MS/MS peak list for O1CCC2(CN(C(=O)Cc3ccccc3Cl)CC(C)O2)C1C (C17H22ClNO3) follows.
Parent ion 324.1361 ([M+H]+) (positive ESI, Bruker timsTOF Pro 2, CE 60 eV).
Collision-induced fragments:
#1 79.0544; 22 = C6H7+
#2 89.0389; 95 = C7H5+
#3 97.0651; 53 = C6H9O+
#4 99.0000; 65
#5 125.0156; 999 = C7H6Cl+
